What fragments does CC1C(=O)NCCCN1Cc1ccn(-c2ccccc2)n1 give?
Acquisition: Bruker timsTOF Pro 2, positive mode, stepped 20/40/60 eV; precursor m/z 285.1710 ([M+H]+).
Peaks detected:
157.0767|100 [C10H9N2+]
130.0660|13
257.1766|12 [C15H21N4+]
200.1188|11 [C12H14N3+]
117.0581|10
186.1031|8 [C11H12N3+]
116.0502|6
214.1345|6 [C13H16N3+]
CCS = 170.3
